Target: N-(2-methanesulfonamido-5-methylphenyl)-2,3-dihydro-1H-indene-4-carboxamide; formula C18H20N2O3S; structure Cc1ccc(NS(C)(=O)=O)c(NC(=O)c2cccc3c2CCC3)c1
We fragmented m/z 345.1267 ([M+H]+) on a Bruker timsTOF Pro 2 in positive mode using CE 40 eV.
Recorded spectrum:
strong (>30%): 117.071 145.065
medium (5-30%): 115.055
weak (<5%): 91.055
CCS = 253.3
